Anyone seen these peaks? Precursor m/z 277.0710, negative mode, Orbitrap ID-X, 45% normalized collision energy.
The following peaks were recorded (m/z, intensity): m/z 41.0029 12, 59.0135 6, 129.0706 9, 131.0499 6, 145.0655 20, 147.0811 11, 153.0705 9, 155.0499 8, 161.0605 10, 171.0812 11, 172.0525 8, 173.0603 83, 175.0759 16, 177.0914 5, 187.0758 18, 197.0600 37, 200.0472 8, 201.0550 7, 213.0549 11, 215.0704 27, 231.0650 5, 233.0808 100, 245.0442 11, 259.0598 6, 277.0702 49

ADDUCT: [M-H]-
FORMULA: C14H14O6
GROUPS: lactone, phenol, alcohol, benzene ring
SMILES: CC12CC(O)C(O)C=C1c1cc(O)cc(O)c1C(=O)O2
REPORTED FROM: Alternaria alternata
